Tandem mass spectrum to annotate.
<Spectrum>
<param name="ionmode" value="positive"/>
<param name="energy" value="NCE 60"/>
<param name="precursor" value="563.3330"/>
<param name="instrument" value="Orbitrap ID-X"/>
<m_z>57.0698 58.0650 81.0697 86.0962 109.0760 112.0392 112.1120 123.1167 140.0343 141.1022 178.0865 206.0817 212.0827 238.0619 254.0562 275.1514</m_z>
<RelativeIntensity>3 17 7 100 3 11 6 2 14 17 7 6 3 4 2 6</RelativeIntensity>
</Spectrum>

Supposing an [M+H]+ ion, M works out to 563.3330 - 1.0073 = 562.3257 Da.
Formula: C31H42N6O4, -1.8 ppm, RDBE 14 (one of 125 candidates at 5 ppm).
Fragments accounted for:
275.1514 C14H19N4O2+, loss of C17H24N2O2
238.0619 C13H8N3O2+, loss of C18H35N3O2
212.0827 C12H10N3O+, loss of C19H33N3O3
141.1022 C7H13N2O+, loss of C24H30N4O3
112.1120 C7H14N+, loss of C24H29N5O4
86.0962 C5H12N+, loss of C26H31N5O4
81.0697 C6H9+, loss of C25H34N6O4
58.0650 C3H8N+, loss of C28H35N5O4
Product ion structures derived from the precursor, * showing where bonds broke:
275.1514 *Nc1ccc(NC(=O)Nc2cc(C(C)(C)C)on2)cc1
238.0619 *C(=O)Nc1ccc(NC(=O)c2ccc(*)cn2)cc1
212.0827 *Nc1ccc(NC(=O)c2ccc(*)cn2)cc1
141.1022 *Nc1cc(C(C)(C)C)on1
The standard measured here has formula C31H42N6O4 and structure CCN1C(C)(C)CC(Oc2ccc(C(=O)Nc3ccc(NC(=O)Nc4cc(C(C)(C)C)on4)cc3)nc2)CC1(C)C.
